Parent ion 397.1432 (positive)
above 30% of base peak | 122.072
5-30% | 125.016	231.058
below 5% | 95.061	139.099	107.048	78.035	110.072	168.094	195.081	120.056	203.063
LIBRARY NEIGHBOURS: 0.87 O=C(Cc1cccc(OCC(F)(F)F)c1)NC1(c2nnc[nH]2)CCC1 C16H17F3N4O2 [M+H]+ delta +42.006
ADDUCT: [M+H]+
CANDIDATE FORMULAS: C21H21ClN4O2 (+1.6 ppm), C9H23F3N8O2S2 (+5.5 ppm), C13H28Cl2F2N4OS (+7.6 ppm); 161 CHNOPSFCl formulas within 10 ppm
FORMULA: C21H21ClN4O2
FRAGMENTS: 231.058 C14H12ClO+; 139.099 C6H11N4+; 125.016 C7H6Cl+; 122.072 C6H8N3+; 107.048 C7H7O+
GROUPS: amide, benzene ring, aryl chloride
SMILES: O=C(Cc1cccc(OCc2ccc(Cl)cc2)c1)NC1(c2nnc[nH]2)CCC1
INSTRUMENT: Bruker timsTOF Pro 2
COLLISION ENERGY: 40 eV
CCS: 186.7
